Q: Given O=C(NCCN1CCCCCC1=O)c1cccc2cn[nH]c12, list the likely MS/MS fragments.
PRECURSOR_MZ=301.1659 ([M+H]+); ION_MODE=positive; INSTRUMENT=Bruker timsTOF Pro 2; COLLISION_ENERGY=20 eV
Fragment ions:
m/z 139.1239,0.283; 140.1076,1.000; 145.0401,0.134; 188.0833,0.144; 283.1560,0.039; 301.1671,0.909
